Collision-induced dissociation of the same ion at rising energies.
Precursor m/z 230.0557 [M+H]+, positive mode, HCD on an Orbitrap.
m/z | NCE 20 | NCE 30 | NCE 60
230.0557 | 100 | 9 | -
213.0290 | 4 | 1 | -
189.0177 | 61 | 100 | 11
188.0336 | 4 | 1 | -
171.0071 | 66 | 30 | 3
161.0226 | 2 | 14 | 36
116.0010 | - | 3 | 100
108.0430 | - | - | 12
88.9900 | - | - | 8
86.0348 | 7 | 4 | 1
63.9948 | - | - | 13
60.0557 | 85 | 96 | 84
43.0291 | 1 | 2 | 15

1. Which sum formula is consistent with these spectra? C6H8ClN7O
2. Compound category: Organoheterocyclic compounds > Diazines > Pyrazines
3. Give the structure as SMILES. NC(N)=NC(=O)c1nc(Cl)c(N)nc1N
4. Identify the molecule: Amiloride
